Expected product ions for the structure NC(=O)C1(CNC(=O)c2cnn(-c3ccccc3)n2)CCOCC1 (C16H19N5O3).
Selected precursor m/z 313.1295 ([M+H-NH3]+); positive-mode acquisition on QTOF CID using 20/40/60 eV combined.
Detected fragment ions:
strong (>30%): 97.0652 [C6H9O+] 172.0512 [C9H6N3O+] 255.1243 [C14H15N4O+]
medium (5-30%): 77.0390 [C6H5+] 89.0388 116.0498 117.0454 189.0776 [C9H9N4O+] 267.1237 [C15H15N4O+] 285.1348 [C15H17N4O2+] 313.1291 [C16H17N4O3+]
weak (<5%): 79.0546 [C6H7+] 90.0364 165.0556 201.0781 [C10H9N4O+]
Collision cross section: 175.2
